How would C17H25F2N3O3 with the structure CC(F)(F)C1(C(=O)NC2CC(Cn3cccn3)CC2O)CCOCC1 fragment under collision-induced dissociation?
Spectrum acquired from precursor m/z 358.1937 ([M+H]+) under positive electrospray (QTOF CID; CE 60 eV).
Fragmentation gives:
> 30 %: m/z 77.0393	79.0551	81.0707
5–30 %: m/z 69.0457	73.0462	99.0612	101.0769	109.0456	109.0653	111.0608	129.0707
≤ 5 %: m/z 149.0771
